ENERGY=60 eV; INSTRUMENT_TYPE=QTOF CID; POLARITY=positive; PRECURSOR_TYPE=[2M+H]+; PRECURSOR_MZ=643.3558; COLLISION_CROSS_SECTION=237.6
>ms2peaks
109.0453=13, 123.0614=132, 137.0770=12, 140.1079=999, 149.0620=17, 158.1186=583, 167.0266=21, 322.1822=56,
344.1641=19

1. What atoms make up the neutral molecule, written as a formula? C18H24FNO3
2. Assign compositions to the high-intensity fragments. 158.1186 C8H16NO2+, 140.1079 C8H14NO+
3. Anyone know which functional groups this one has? carboxylic acid; amide; benzene ring; piperidine; aryl fluoride
4. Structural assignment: c1c(F)cccc1C(C)CC(=O)N1CCCCC1CCC(=O)O
5. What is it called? 3-{1-[3-(3-fluorophenyl)butanoyl]piperidin-2-yl}propanoic acid
